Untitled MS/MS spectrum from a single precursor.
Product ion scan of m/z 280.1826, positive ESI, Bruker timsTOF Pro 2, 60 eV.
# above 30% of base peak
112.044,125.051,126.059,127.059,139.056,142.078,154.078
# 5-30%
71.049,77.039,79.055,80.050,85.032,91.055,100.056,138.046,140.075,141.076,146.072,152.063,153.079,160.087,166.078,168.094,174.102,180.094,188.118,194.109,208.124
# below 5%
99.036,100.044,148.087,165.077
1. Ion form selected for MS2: [M+H]+
2. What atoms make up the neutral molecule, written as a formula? C15H22FN3O
3. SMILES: CCc1ncnc(N2CCC(C3CCCO3)CC2)c1F
4. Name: 4-ethyl-5-fluoro-6-[4-(oxolan-2-yl)piperidin-1-yl]pyrimidine
